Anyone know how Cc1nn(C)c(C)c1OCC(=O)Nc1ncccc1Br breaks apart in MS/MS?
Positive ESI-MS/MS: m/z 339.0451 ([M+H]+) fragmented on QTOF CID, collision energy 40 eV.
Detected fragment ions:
ABUNDANT (over 30%): 127.0875,171.9638,184.9722,212.9659
LESS ABUNDANT (5 to 30%): 98.0609,110.0838,125.0716,139.0879,149.0718
LOW ABUNDANCE (up to 5%): 79.0413,93.0454,110.0619,111.0930,135.0545,155.9438
Collision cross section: 170.6
